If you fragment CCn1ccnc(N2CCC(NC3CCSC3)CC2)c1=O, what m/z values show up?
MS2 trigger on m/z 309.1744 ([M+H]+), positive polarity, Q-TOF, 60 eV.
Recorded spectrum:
124.051	100	C5H6N3O+
152.082	83	C7H10N3O+
150.067	56	C7H8N3O+
97.040	55	C4H5N2O+
178.098	32	C9H12N3O+
69.045	23	C3H5N2+
162.067	16	C8H8N3O+
79.029	13	C4H3N2+
164.081	11	C8H10N3O+
112.050	11
95.024	9	C4H3N2O+
123.055	8	C6H7N2O+
